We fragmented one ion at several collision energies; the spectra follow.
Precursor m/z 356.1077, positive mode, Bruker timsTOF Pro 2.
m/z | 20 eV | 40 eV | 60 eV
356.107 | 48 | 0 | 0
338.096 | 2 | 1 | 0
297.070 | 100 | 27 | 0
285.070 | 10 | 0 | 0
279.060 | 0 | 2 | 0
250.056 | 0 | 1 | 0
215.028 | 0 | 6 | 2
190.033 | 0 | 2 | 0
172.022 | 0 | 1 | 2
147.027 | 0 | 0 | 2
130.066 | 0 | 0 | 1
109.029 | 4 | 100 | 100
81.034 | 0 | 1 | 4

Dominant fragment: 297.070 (C16H13N2O2S+) at low energy, 109.029 (C6H5O2+) at high energy.
Adduct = [M+H]+
Fragments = 297.070 C16H13N2O2S+; 109.029 C6H5O2+
Formula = C18H17N3O3S
Smiles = CC(=O)NCc1ccc(-c2csc(NC(=O)c3occc3C)n2)cc1
